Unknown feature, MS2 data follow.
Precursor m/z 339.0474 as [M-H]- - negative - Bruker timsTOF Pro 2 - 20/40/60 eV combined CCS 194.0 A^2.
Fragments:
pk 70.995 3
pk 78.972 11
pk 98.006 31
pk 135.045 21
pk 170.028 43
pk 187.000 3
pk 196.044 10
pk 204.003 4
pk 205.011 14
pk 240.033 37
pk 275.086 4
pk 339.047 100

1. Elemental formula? C14H16N2O4S2
2. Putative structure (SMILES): Cc1csc(C(C)NS(=O)(=O)Cc2ccc(C(=O)O)cc2)n1
